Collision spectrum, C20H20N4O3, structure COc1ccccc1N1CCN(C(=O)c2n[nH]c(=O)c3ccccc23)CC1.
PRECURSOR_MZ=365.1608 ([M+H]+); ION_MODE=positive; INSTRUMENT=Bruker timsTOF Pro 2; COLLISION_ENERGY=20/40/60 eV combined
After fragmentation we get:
90.034 ... 24
117.045 ... 16
118.065 ... 5
119.073 ... 3
120.045 ... 19
130.029 ... 3
134.060 ... 3
135.068 ... 3
136.075 ... 2
145.040 ... 44
150.092 ... 20
172.051 ... 7
173.035 ... 22
185.071 ... 2
193.134 ... 5
212.082 ... 8
216.077 ... 16
242.093 ... 21
322.119 ... 16
365.162 ... 100
